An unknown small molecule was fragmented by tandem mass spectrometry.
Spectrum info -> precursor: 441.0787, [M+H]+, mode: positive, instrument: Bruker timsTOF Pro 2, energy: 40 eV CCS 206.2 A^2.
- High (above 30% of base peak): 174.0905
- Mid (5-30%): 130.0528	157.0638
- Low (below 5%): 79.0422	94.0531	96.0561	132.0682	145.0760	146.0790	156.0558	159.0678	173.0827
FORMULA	C21H17ClN4O3S
SMILES	Cc1c(-c2ccncc2)n[nH]c1NS(=O)(=O)c1ccc(Oc2cccc(Cl)c2)cc1
